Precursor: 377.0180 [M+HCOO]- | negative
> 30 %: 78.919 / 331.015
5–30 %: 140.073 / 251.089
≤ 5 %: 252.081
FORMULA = C12H17BrN2O2S
FRAGMENTS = 331.015 C12H16BrN2O2S-; 251.089 C12H15N2O2S-; 140.073 C7H10NO2-; 78.919 Br-
NEUTRAL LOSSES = CH2O2 (formic acid from the adduct) to 331.015
GROUPS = alcohol, urea, thiophene, aryl bromide
SMILES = CC(CO)(NC(=O)NCc1ccc(Br)s1)C1CC1
INSTRUMENT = Bruker timsTOF Pro 2
COLLISION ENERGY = 20 eV
CCS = 179.9
